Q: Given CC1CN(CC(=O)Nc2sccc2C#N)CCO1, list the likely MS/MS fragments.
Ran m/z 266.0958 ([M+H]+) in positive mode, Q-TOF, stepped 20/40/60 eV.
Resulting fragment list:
STRONG (> 30 %): 114.0917 [C6H12NO+]; 266.0964 [C12H16N3O2S+]
MEDIUM (5–30 %): 70.0653 [C4H8N+]; 84.0808 [C5H10N+]; 96.0812 [C6H10N+]; 137.0169 [C6H5N2S+]; 208.0548 [C9H10N3OS+]
WEAK (≤ 5 %): 85.0522 [C4H7NO+]; 86.0965 [C5H12N+]; 99.0680 [C5H9NO+]; 151.0325 [C7H7N2S+]
CCS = 158.9
